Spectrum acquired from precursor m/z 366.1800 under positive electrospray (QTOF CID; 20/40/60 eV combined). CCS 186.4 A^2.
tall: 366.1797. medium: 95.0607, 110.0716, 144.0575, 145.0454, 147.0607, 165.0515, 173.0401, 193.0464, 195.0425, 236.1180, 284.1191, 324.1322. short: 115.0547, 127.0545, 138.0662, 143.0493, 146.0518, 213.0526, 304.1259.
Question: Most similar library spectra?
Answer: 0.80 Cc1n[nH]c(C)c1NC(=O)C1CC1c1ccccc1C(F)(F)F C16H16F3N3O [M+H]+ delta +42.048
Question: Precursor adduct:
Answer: [M+H]+
Question: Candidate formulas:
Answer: C10H25F2N5O7 (+1.4 ppm), C19H22F3N3O (+3.4 ppm), C11H26F3N5O3S (+5.1 ppm); 55 CHNOPSFCl formulas within 10 ppm
Question: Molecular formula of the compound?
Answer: C19H22F3N3O
Question: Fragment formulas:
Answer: 324.1322 C16H17F3N3O+; 193.0464 C11H7F2O+; 165.0515 C10H7F2+; 147.0607 C10H8F+; 110.0716 C5H8N3+
Question: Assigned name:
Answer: N-[3,5-dimethyl-1-(propan-2-yl)-1H-pyrazol-4-yl]-2-[2-(trifluoromethyl)phenyl]cyclopropane-1-carboxamide
Question: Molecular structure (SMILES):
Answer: Cc1nn(C(C)C)c(C)c1NC(=O)C1CC1c1ccccc1C(F)(F)F
